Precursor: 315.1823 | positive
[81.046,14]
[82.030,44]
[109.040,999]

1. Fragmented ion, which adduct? [M+H]+
2. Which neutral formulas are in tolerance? C9H24ClFN8O (+1.5 ppm), C17H22N4O2 (+2.4 ppm), C16H27ClN2O2 (-3.4 ppm), C14H26N4O2S (-8.4 ppm); 28 CHNOPSFCl formulas within 10 ppm
3. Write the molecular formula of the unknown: C17H22N4O2
4. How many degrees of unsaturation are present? 9
5. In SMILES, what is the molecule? Cn1cc(C(=O)N2CCN(CCOc3ccccc3)CC2)cn1
6. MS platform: Bruker timsTOF Pro 2
7. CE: 60 eV
8. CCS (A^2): 181.7
